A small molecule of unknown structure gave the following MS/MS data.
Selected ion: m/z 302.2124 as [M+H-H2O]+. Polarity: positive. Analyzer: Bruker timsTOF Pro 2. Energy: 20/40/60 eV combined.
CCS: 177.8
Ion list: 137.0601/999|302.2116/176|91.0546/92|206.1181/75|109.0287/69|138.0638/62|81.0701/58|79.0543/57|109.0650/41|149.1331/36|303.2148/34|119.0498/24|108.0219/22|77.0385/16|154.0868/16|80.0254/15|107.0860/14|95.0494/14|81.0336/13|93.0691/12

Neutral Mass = 319.2147
Precursor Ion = C19H28NO2+
Fragments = 206.1181 C12H16NO2+; 137.0601 C8H9O2+; 91.0546 C7H7+
Formula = C19H29NO3
Rdbe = 6
Groups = amide, alcohol, pyrrolidine, furan
Smiles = CCCc1occc1C(=O)N1CCCC1C1CCCCC1(C)O
Name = 1-methyl-2-[1-(2-propylfuran-3-carbonyl)pyrrolidin-2-yl]cyclohexan-1-ol
